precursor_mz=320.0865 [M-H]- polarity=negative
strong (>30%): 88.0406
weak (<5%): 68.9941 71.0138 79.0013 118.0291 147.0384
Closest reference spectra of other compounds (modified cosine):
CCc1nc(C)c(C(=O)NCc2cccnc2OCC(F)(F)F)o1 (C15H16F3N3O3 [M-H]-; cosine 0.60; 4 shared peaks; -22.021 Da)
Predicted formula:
C12H14F3N3O4
Molecular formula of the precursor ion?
C12H13F3N3O4-
Annotate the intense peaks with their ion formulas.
88.0406 C3H6NO2-
What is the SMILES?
c1ccc(CNC(=O)NCCC(=O)O)c(OCC(F)(F)F)n1
Which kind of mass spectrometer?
Bruker timsTOF Pro 2
Collision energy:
60 eV
CCS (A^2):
179.8
